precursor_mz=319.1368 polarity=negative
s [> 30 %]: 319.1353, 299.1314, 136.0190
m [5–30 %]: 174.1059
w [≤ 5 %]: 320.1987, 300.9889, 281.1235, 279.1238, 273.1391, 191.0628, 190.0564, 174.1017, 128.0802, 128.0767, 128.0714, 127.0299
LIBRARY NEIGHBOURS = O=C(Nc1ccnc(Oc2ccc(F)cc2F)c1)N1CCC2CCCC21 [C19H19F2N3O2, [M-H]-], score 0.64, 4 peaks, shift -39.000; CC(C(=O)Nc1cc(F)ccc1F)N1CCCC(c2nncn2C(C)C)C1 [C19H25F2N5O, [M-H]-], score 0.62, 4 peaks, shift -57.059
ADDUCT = [M-H]-
NEUTRAL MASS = 320.1449
FORMULA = C16H18F2N4O
FRAGMENTS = 299.1314 C16H16FN4O-, 281.1235 C13H15F2N4O-, 191.0628 C10H8FN2O-
SMILES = Cn1nccc1C1CCCN1CC(=O)Nc1ccc(F)cc1F
NAME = N-(2,4-difluorophenyl)-2-[2-(1-methyl-1H-pyrazol-5-yl)pyrrolidin-1-yl]acetamide
INSTRUMENT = Bruker timsTOF Pro 2
COLLISION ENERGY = 20 eV
CCS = 172.9
